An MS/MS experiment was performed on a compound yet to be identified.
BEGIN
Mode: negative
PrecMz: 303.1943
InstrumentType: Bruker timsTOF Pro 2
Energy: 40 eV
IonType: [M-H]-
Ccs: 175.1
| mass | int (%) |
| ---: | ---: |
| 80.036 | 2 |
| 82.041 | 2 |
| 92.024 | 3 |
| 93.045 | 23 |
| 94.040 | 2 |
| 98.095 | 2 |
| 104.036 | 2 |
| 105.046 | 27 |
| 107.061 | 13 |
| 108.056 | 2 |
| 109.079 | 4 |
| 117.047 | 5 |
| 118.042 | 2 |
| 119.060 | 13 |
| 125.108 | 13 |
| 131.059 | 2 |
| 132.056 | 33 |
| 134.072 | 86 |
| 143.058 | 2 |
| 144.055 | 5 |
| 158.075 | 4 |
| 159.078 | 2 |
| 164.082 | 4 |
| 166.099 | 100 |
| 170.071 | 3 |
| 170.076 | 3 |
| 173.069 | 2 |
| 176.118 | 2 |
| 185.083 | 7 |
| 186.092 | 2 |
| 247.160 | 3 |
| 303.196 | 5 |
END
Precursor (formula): C15H23N6O-. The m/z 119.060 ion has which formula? C7H7N2-. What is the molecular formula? C15H24N6O. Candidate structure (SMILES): [nH]1ccnc1C1CC(OC)CN1Cc1cn(C(C)(C)C)nn1.
